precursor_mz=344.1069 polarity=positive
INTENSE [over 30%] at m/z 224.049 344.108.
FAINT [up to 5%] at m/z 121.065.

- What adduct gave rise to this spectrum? [M+H]+
- Possible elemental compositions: C17H15ClFN5 (-1.1 ppm), C17H17N3O3S (+1.6 ppm), C15H19F2N3S2 (+2.3 ppm), C16H22ClNO3S (-3.7 ppm), C12H15F2N7OS (-8.9 ppm); 77 CHNOPSFCl formulas within 10 ppm
- Neutral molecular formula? C17H17N3O3S
- Substructures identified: sulfone, alcohol, benzene ring, pyrimidine
- Inferred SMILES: CS(=O)(=O)c1ccc2ncnc(NC(CO)c3ccccc3)c2c1
- Instrument: Bruker timsTOF Pro 2
- Collision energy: 20 eV
- Collision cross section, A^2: 183.1
